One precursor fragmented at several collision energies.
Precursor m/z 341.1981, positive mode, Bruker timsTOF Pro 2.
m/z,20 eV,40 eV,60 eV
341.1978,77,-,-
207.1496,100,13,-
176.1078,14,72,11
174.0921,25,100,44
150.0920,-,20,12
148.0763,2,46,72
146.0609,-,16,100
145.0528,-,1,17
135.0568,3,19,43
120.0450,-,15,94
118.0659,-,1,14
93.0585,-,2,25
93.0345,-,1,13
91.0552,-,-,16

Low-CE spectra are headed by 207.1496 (C12H19N2O+); high-CE spectra are headed by 146.0609 (C9H8NO+).
The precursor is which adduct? [M+H]+
Q: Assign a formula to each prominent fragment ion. 207.1496 C12H19N2O+, 176.1078 C11H14NO+, 174.0921 C11H12NO+, 150.0920 C9H12NO+, 148.0763 C9H10NO+, 146.0609 C9H8NO+, 135.0568 C7H7N2O+, 120.0450 C7H6NO+
Candidate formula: C19H24N4O2
What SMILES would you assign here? CCN1CC(CN(C)C(=O)NCc2cccnc2)Oc2ccccc21
Identify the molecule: 3-[(4-ethyl-3,4-dihydro-2H-1,4-benzoxazin-2-yl)methyl]-3-methyl-1-[(pyridin-3-yl)methyl]urea
